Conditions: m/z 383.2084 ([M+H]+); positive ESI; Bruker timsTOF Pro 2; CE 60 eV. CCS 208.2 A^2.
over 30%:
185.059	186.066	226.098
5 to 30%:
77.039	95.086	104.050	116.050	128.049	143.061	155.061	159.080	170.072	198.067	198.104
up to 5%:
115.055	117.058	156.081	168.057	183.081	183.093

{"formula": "C21H26N4O3", "fragments": "226.098 C13H12N3O+; 186.066 C10H8N3O+; 143.061 C9H7N2+", "diagnostic_ions": "77.039 = phenyl", "smiles": "CC1CC(NC(=O)C(=O)Nc2cc(-c3ccccc3)nn2C2CC2)CCC1O", "name": "N-(1-cyclopropyl-3-phenyl-1H-pyrazol-5-yl)-N'-(4-hydroxy-3-methylcyclohexyl)ethanediamide"}
